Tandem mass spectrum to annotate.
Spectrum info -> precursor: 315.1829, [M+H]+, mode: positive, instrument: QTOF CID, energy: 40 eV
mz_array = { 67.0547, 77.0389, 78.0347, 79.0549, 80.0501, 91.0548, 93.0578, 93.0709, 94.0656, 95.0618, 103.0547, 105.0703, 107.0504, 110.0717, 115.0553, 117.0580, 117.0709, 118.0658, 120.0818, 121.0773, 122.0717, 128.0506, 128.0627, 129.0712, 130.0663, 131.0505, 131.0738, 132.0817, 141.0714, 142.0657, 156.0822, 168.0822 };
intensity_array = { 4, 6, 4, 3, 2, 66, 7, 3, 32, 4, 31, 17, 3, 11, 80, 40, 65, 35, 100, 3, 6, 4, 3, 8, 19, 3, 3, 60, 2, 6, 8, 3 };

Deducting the [M+H]+ adduct from the precursor gives 315.1829 - 1.0073 = 314.1756 Da.
Candidate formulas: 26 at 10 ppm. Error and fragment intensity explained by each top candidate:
C10H22N10S +2.1 ppm, 96%
C17H22N4O2 +4.3 ppm, 100%
C12H20F2N8 -7.2 ppm, 96%
C22H22N2 -8.5 ppm, 96%
C10H19FN10O +9.2 ppm, 98%
Top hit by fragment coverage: C17H22N4O2 [+4.3 ppm, RDBE 9]
Annotated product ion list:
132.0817 C9H10N+, loss of C8H13N3O2
130.0663 C9H8N+, loss of C8H15N3O2
120.0818 C8H10N+, loss of C9H13N3O2
118.0658 C8H8N+, loss of C9H15N3O2
117.0709 C9H9+, loss of C8H14N4O2
117.0580 C8H7N+, loss of C9H16N3O2
115.0553 C9H7+, loss of C8H16N4O2
103.0547 C8H7+, loss of C9H16N4O2
91.0548 C7H7+, loss of C10H16N4O2; benzyl/tropylium
Product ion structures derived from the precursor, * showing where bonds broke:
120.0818 *NCC(*)c1ccccc1
118.0658 *NCC(*)c1ccccc1
117.0580 *NCC(*)c1ccccc1
103.0547 *CC(*)c1ccccc1
The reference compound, C(=O)(Cn1cc(C2CC2)nn1)NCC(OCC)c1ccccc1, has the formula C17H22N4O2.
